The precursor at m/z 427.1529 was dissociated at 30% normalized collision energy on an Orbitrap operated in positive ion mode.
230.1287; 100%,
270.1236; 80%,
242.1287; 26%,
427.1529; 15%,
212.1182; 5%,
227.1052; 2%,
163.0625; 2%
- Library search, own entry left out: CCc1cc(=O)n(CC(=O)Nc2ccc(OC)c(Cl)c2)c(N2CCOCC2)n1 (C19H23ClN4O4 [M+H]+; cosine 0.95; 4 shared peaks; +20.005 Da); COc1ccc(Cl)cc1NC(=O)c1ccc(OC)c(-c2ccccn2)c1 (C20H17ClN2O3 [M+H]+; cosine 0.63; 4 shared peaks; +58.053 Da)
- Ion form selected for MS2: [M+H]+
- Formulas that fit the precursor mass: C20H25ClF2N4S (-0.1 ppm), C13H24F5N4O4P (+0.2 ppm), C22H23ClN4O3 (-0.6 ppm), C22H25F3O3S (-4.8 ppm); 110 CHNOPSFCl formulas within 5 ppm
- Assigned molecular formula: C22H23ClN4O3
- Ion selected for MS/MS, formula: C22H24ClN4O3+
- Fragment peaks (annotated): 270.1236 C15H16N3O2+, 242.1287 C14H16N3O+, 230.1287 C13H16N3O+
- Rings/DBs: 13
- Key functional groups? amide, methoxy, aniline nitrogen, benzene ring, pyrimidine, aryl chloride
- Deduced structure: COc1ccc(NC(=O)Cn2c(Nc3cc(C)cc(C)c3)nc(C)cc2=O)cc1Cl
